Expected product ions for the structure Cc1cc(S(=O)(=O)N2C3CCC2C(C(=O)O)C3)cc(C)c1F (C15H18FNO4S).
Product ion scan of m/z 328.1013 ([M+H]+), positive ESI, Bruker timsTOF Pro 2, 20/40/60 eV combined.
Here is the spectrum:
# Abundant (over 30%)
123.0619; 310.0915; 187.0236
# Less abundant (5 to 30%)
103.0552; 77.0393; 151.0679; 246.1298; 328.1027
CCS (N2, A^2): 168.2
